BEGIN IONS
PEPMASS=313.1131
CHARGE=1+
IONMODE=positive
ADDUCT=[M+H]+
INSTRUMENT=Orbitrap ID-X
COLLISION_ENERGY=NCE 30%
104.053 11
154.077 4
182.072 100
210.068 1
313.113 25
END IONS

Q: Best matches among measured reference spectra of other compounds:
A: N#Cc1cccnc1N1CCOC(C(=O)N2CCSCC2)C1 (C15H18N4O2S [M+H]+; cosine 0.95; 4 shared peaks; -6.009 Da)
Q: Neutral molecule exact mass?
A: 312.1056
Q: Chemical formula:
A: C13H17FN4O2S
Q: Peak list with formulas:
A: 182.072 C8H9FN3O+; 154.077 C7H9FN3+; 104.053 C4H10NS+
Q: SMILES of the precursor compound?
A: c1nc(N2CCOC(C(=O)N3CCSCC3)C2)ncc1F
